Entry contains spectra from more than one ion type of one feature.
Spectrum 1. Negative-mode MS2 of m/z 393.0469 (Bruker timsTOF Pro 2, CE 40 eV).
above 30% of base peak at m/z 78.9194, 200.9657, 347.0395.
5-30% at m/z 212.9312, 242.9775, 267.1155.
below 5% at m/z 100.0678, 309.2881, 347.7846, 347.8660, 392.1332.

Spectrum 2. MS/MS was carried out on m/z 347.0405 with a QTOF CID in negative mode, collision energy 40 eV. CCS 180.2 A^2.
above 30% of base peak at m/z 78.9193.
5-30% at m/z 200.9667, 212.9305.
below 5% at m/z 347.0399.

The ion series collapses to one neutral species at 348.0487 from 393.0469 as [M+HCOO]-, 348.0478 from 347.0405 as [M-H]-.
Molecular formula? C16H17BrN2O2
Annotate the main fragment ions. from the [M-H]- precursor, 212.9305 C6H2BrN2O2-; 200.9667 C6H6BrN2O-; 78.9193 Br-
Identified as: N-(5-bromo-1-methyl-6-oxo-1,6-dihydropyridin-3-yl)-4-phenylbutanamide
Which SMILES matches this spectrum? Cn1cc(NC(=O)CCCc2ccccc2)cc(Br)c1=O
